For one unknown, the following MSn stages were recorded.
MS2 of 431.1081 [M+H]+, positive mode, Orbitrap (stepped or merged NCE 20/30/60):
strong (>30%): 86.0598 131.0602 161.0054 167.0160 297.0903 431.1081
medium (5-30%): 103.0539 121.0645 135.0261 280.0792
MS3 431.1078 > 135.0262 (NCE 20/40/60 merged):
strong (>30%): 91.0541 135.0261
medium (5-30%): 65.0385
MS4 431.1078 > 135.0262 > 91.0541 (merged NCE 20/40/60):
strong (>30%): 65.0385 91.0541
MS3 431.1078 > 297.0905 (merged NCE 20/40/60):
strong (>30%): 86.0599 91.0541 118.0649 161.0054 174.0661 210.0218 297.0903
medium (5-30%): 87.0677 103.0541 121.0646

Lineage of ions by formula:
C21H23N2O4S2+ -(C13H16N2O4S)-> C8H7S+ -(CS)-> C7H7+
C21H23N2O4S2+ -(C8H6S)-> C13H17N2O4S+
1. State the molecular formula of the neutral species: C21H22N2O4S2
2. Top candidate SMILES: O=C(NCCc1ccc(S(=O)(=O)N2CCOCC2)cc1)c1cc2ccccc2s1
